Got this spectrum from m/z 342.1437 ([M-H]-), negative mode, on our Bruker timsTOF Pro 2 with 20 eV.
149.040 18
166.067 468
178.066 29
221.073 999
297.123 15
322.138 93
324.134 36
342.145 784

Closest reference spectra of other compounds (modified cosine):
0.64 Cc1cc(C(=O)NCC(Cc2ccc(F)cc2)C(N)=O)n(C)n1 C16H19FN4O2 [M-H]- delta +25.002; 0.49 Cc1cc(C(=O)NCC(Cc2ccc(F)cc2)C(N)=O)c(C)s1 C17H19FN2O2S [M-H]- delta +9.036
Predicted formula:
C16H20F3N3O2
Peak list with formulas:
324.134 C16H17F3N3O-; 322.138 C16H18F2N3O2-; 221.073 C11H10FN2O2-; 166.067 C9H9FNO-
Substructures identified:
amide; urea; benzene ring; piperidine; aryl fluoride
Candidate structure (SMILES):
NC(=O)C(CNC(=O)N1CCC(F)(F)CC1)Cc1ccc(F)cc1
